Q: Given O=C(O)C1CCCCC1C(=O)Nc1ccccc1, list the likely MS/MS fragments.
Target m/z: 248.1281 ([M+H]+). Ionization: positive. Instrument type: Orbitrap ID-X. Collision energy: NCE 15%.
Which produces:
strong (>30%): 94.0651 230.1176
medium (5-30%): 155.0702 202.1227 248.1280
weak (<5%): 81.0699 127.0754
